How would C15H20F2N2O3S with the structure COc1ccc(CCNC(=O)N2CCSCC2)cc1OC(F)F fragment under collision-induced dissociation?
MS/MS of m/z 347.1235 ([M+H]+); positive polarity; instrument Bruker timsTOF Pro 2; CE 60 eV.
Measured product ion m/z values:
s (over 30%): [76.022 [C2H6NS+], 104.053 [C4H10NS+]]
m (5 to 30%): [74.007 [C2H4NS+], 77.039, 91.055 [C7H7+], 102.037 [C4H8NS+], 106.012, 119.050 [C8H7O+], 130.032 [C5H8NOS+], 134.043, 137.060 [C8H9O2+], 151.076]
Collision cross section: 172.8
